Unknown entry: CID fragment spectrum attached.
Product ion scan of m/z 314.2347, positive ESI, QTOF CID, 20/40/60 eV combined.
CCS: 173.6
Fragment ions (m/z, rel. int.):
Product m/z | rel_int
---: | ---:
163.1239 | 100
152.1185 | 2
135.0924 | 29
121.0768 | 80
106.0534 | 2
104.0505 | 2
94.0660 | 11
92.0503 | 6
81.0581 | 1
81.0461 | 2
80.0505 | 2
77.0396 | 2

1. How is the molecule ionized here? [M+H]+
2. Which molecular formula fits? C18H27N5
3. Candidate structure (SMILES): CC(C)n1ncc2c1C(NCc1cccnc1N(C)C)CCC2
